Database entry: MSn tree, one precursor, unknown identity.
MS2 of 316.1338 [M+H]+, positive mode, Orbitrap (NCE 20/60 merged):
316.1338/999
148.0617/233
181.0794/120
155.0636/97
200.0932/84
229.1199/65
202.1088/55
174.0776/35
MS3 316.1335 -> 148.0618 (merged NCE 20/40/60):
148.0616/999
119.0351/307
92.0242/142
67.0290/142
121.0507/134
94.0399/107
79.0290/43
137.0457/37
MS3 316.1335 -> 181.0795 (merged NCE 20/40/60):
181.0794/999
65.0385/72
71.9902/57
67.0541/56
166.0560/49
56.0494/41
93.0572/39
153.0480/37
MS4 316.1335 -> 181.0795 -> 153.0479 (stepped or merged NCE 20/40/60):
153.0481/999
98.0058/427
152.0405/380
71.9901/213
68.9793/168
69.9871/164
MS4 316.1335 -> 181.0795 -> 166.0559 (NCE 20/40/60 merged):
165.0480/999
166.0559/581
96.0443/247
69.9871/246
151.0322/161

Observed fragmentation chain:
C14H18N7S+ -(C8H12N2S)-> C6H6N5+
C14H18N7S+ -(C5H5N5)-> C9H13N2S+ -(C2H4)-> C7H9N2S+
C14H18N7S+ -(C5H5N5)-> C9H13N2S+ -(CH3)-> C8H10N2S+
formula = C14H17N7S
smiles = CCc1nnc(C2CCN(c3ncnc4nc[nH]c34)CC2)s1
name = 6-[4-(5-ethyl-1,3,4-thiadiazol-2-yl)piperidin-1-yl]-9H-purine
